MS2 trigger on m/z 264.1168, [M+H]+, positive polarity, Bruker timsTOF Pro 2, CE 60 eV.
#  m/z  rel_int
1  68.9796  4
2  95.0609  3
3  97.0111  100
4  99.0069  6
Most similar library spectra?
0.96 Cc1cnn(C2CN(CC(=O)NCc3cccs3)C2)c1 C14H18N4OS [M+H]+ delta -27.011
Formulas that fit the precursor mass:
C7H16F3N3O4 (+0.9 ppm), C13H17N3OS (+1.1 ppm), C15H18ClNO (+7.0 ppm), C5H16ClF2N7O (+8.5 ppm), C13H14FN3O2 (+9.6 ppm); 18 CHNOPSFCl formulas within 10 ppm
Assigned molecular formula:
C13H17N3OS
Identify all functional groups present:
secondary amine; thiophene; imidazole
Please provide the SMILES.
c1ccc(CNC2CCOC2c2nccn2C)s1
